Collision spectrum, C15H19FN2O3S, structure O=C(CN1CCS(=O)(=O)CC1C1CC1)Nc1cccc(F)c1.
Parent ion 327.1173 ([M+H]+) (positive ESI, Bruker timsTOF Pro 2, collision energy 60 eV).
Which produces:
(65.0390 28) [C5H5+]
(67.0541 47) [C5H7+]
(77.0387 23) [C6H5+]
(79.0543 26) [C6H7+]
(80.0499 42) [C5H6N+]
(82.0654 14) [C5H8N+]
(94.0653 54) [C6H8N+]
(95.0306 14) [C6H4F+]
(97.0453 10) [C6H6F+]
(108.0816 31)
(122.0973 29)
(124.0563 100) [C7H7FN+]
Collision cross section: 175.1
